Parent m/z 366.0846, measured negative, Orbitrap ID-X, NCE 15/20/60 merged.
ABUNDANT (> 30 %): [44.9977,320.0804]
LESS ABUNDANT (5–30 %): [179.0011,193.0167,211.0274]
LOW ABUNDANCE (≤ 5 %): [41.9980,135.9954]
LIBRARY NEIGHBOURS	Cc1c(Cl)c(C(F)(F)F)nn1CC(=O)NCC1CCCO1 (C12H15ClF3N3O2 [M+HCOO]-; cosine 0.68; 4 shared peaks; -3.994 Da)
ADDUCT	[M+HCOO]-
FORMULA	C15H16ClN3O3
FRAGMENTS	320.0804 C15H15ClN3O3-; 193.0167 C9H6ClN2O-; 179.0011 C8H4ClN2O-; 41.9980 CNO-
RDBE	9
SMILES	O=C(Cn1cnc2cc(Cl)ccc2c1=O)NCC1CCCO1
